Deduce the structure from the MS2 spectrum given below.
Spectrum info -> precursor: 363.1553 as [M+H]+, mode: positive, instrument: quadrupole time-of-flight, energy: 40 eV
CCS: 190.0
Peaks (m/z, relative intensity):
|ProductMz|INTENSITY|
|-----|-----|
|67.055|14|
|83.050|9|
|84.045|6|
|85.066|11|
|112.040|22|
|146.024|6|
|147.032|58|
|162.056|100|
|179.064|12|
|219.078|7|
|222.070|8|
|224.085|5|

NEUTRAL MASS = 362.1478
FORMULA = C18H22N2O6
GROUPS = carboxylic acid; amide; methoxy; nitrile; benzene ring
SMILES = COc1cc(C#N)ccc1OCC(=O)N(CCC(=O)O)C1CCOCC1
